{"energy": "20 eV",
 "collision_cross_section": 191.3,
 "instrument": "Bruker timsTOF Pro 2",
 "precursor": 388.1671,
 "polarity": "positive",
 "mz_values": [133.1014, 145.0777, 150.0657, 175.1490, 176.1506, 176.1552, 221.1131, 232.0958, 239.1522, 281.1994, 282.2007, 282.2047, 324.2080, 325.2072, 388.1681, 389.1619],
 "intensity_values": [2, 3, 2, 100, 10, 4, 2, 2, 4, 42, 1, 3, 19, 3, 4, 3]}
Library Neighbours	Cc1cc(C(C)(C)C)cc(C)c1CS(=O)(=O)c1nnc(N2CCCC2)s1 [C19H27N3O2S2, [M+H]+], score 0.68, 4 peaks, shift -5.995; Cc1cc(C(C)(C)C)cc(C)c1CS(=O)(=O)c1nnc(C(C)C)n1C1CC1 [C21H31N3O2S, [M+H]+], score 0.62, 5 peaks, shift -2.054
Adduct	[M+Na]+
Candidate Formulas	C16H21F2N7O (+0.9 ppm), C18H27N3O3S (+1.6 ppm), C16H29FNO5P (+3.1 ppm), C16H24FN7S (-5.2 ppm), C14H27N3O8 (-5.3 ppm); 53 CHNOPSFCl formulas within 10 ppm
Formula	C18H27N3O3S
Fragments	175.1490 C13H19+
Rdbe	7
Groups	sulfone, benzene ring
Smiles	CCCn1c(O)nnc1S(=O)(=O)Cc1c(C)cc(C(C)(C)C)cc1C
Name	5-[(4-tert-butyl-2,6-dimethylphenyl)methanesulfonyl]-4-propyl-4H-1,2,4-triazol-3-ol
